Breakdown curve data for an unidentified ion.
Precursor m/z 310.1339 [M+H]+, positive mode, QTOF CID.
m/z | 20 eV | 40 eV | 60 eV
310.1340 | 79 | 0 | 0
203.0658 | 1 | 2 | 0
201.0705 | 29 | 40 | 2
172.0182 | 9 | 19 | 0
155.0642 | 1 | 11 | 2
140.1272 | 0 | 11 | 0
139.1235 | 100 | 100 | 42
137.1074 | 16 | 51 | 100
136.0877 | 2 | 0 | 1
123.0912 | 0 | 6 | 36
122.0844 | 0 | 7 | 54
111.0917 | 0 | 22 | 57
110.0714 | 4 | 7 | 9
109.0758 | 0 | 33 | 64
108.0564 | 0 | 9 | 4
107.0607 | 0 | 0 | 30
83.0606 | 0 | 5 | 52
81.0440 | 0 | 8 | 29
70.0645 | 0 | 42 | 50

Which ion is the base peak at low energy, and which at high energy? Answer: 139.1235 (C8H15N2+) and 137.1074 (C8H13N2+), respectively.
Q: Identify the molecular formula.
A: C13H19N5O2S
Q: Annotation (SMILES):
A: CCc1nn(C)c(CC)c1S(=O)(=O)Nc1nccc(C)n1
